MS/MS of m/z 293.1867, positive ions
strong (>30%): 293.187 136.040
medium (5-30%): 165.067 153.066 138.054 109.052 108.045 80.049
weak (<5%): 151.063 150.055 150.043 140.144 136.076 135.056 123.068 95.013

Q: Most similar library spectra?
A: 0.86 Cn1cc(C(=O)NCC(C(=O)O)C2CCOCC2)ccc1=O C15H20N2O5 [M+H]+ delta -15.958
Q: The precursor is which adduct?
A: [M+H]+
Q: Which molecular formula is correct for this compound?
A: C16H24N2O3
Q: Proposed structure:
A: C(NC(=O)c1ccc(=O)n(C)c1)C1CCOC1C(C)(C)C
Q: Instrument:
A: Bruker timsTOF Pro 2
Q: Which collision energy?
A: 20/40/60 eV combined
Q: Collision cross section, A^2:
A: 178.2
